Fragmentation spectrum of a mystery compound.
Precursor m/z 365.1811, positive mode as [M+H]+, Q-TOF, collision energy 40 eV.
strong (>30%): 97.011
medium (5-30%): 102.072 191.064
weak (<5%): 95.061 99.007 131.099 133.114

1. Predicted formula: C18H25FN4OS
2. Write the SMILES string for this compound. CN(CC1CC(F)CN1Cc1cccs1)C(=O)CCc1cnn(C)c1
